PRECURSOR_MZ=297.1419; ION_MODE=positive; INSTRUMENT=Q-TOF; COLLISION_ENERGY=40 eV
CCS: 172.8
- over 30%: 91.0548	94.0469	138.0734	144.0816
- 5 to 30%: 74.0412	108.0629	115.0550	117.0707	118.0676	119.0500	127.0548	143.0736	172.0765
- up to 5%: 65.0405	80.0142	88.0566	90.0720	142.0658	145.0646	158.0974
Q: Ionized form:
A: [M+H]+
Q: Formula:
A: C15H18F2N2O2
Q: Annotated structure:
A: o1nc(-c2ccc(C)cc2)cc1CN(CCO)CC(F)F
Q: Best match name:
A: 2-[(2,2-difluoroethyl)({[3-(4-methylphenyl)-1,2-oxazol-5-yl]methyl})amino]ethan-1-ol
